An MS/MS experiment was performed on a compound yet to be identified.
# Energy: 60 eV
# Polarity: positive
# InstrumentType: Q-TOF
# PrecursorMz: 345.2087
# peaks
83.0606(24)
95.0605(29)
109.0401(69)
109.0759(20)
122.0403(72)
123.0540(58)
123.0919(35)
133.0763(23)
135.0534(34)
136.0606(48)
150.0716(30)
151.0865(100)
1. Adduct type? [M+H]+
2. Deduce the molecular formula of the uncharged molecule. C19H25FN4O
3. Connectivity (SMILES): Cc1n[nH]c(C(C)C)c1C(=O)N1CCC(Nc2ccccc2F)CC1
